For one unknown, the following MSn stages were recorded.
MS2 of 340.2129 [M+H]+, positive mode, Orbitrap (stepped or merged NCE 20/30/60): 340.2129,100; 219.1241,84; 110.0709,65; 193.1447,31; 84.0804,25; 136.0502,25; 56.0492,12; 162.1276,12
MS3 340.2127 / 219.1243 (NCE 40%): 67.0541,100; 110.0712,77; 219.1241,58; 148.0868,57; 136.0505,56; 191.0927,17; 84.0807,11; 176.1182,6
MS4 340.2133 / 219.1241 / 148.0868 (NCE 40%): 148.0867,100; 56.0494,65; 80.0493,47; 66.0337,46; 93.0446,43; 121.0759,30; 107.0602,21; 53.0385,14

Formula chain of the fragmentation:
C19H26N5O+, minus C8H11N gives C11H15N4O+, minus C3H5NO gives C8H10N3+
Anyone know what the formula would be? C19H25N5O
Translate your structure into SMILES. Cc1cc(NC2CCN(C(=O)Nc3ccc(C)c(C)c3)CC2)ncn1
What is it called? N-(3,4-Dimethylphenyl)-4-[(6-methylpyrimidin-4-yl)amino]piperidine-1-carboxamide
